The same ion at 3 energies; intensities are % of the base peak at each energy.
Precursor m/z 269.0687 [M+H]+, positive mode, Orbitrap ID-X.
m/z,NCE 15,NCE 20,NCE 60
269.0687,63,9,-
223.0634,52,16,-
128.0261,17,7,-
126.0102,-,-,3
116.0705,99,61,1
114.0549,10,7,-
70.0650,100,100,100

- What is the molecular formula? C12H13ClN2O3
- In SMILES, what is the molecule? O=C(O)C1CCCN1C(=O)Nc1cccc(Cl)c1
